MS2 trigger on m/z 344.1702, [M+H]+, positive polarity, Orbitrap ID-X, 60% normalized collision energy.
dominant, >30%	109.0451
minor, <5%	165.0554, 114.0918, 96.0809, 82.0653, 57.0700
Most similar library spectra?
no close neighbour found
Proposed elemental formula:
C17H26FNO3S
Elemental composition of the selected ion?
C17H27FNO3S+
Key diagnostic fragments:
109.0451 = fluorobenzyl, 57.0700 = butyl cation
Annotated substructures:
sulfonamide, benzene ring, piperidine, aryl fluoride
Structure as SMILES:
CCCCS(=O)(=O)N1CCC(COCc2ccc(F)cc2)CC1
